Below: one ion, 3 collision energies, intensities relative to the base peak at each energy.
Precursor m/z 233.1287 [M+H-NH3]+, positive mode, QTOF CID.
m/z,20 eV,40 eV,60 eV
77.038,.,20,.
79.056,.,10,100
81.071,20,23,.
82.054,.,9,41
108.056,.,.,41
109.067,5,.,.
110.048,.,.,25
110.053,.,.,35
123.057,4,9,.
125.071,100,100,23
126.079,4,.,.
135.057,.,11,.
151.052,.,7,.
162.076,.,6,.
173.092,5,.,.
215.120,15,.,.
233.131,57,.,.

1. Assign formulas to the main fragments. 215.120 C13H15N2O+, 135.057 C7H7N2O+, 125.071 C6H9N2O+, 110.048 C5H6N2O+, 108.056 C7H8O+, 82.054 C4H6N2+, 81.071 C6H9+, 77.038 C6H5+
2. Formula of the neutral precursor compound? C13H19N3O2
3. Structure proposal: Cn1cccc(NC(=O)C2CCCC(N)C2)c1=O
